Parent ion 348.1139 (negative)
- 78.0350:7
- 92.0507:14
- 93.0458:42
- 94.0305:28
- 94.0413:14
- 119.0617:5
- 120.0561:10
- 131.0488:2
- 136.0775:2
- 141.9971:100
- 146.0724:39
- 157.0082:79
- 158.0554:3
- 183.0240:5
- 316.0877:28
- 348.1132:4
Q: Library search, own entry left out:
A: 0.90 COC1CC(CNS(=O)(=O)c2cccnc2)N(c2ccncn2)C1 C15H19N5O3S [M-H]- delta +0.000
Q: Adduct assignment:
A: [M-H]-
Q: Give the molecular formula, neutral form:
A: C15H19N5O3S
Q: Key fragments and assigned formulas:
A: 157.0082 C5H5N2O2S-; 141.9971 C5H4NO2S-; 93.0458 C5H5N2-
Q: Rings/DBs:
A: 9
Q: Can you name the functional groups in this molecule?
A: methoxy; sulfonamide; pyridine; pyrrolidine; pyrimidine
Q: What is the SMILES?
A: COC1CC(CNS(=O)(=O)c2ccncc2)N(c2ccncn2)C1
Q: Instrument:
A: Bruker timsTOF Pro 2
Q: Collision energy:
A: 40 eV
Q: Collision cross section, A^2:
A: 186.6
